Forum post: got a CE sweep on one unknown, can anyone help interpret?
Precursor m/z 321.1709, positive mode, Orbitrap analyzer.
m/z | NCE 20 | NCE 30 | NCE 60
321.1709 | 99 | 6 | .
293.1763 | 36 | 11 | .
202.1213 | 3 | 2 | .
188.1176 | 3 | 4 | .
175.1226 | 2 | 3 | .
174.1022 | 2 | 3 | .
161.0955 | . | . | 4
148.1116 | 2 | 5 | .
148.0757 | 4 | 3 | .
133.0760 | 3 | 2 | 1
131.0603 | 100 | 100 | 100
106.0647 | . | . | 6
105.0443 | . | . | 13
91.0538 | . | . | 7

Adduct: [M+H]+
Fragments: 293.1763 C18H21N4+; 131.0603 C8H7N2+; 105.0443 C6H5N2+
Formula: C19H20N4O
Smiles: O=C1CN(Cc2cn3ccccc3n2)CCN1Cc1ccccc1
